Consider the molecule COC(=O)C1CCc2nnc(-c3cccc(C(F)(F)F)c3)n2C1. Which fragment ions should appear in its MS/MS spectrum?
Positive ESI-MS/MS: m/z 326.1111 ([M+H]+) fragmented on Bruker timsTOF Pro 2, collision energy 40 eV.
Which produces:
BEGIN PEAKS
78.034 4
95.060 4
172.037 11
199.048 4
226.060 3 <C10H7F3N3+>
240.075 5 <C11H9F3N3+>
251.068 3
252.075 8 <C12H9F3N3+>
264.075 3 <C13H9F3N3+>
266.090 100 <C13H11F3N3+>
294.086 23 <C14H11F3N3O+>
326.111 55 <C15H15F3N3O2+>
END PEAKS
